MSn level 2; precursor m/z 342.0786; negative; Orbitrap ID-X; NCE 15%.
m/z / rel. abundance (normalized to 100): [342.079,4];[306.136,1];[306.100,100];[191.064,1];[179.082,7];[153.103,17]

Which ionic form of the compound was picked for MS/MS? [M+Cl]-. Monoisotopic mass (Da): 307.1088. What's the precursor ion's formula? C15H18Cl2N3O2-. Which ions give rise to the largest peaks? 306.100 C15H17ClN3O2-; 179.082 C9H11N2O2-; 153.103 C8H13N2O-. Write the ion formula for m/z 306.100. C15H17ClN3O2-. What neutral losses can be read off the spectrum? ClH (hydrogen chloride) to 306.100. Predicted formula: C15H18ClN3O2. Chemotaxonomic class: Benzenoids > Benzene and substituted derivatives > N-phenylureas. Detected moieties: amide; urea; benzene ring; aryl chloride. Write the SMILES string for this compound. O=C(NNC(=O)C1C2CCCCC21)Nc1ccc(Cl)cc1.
